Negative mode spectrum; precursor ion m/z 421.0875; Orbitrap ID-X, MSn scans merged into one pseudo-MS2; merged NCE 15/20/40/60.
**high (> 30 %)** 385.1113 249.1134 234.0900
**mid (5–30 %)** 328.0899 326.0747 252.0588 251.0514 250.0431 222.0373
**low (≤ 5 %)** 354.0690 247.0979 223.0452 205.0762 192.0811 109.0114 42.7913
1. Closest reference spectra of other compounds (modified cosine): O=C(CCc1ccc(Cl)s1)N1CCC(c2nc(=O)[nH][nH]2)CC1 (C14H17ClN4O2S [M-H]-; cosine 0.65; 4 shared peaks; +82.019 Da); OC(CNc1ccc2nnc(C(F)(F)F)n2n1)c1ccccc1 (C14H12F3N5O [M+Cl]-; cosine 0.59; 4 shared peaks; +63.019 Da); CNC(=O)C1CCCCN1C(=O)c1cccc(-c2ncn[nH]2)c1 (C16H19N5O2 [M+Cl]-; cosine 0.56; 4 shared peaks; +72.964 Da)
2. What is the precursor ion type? [M+Cl]-
3. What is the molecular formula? C22H18N4OS
4. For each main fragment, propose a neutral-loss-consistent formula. 385.1113 C22H17N4OS-; 109.0114 C6H5S-
5. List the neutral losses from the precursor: ClH (hydrogen chloride) to 385.1113
6. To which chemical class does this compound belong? Thioethers / Aryl thioethers
7. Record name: Axitinib
8. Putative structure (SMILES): c1ccnc(C=Cc2n[nH]c3cc(Sc4ccccc4C(=O)NC)ccc23)c1
